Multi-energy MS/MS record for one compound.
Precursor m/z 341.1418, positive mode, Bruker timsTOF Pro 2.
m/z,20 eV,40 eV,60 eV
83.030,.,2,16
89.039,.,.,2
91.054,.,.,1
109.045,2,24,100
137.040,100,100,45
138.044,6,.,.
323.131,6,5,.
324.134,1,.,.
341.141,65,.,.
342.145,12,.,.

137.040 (C8H6FO+) rules the low-energy spectrum, and 109.045 (C7H6F+) rules the high-energy one.
Adduct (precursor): [M+H]+. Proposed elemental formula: C18H17FN4O2. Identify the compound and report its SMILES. Cc1ccc(C(=O)Nc2cccc(OCCn3cncn3)c2)cc1F.
